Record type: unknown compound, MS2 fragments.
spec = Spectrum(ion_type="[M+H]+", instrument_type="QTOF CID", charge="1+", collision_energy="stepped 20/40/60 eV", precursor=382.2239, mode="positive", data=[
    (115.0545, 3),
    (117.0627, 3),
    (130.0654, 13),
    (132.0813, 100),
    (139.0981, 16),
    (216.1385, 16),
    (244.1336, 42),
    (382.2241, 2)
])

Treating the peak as [M+H]+ leaves a neutral of 382.2239 - 1.0073 = 381.2166 Da.
Formula: C21H27N5O2, +0.4 ppm, RDBE 11 (one of 35 candidates at 10 ppm).
Can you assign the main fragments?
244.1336 C15H18NO2+, loss of C6H10N4
216.1385 C14H18NO+, loss of C7H10N4O
139.0981 C6H11N4+, loss of C15H17NO2
132.0813 C9H10N+, loss of C12H18N4O2
130.0654 C9H8N+, loss of C12H20N4O2
Fragments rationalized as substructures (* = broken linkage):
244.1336 *C(=O)C1Cc2ccccc2CN1C(=O)CC(C)C
216.1385 *C1Cc2ccccc2CN1C(=O)CC(C)C
139.0981 *Nc1nnc(C)n1C1CC1
132.0813 *C1Cc2ccccc2CN1*
Structure: Cc1nnc(NC(=O)C2Cc3ccccc3CN2C(=O)CC(C)C)n1C1CC1 (C21H27N5O2).
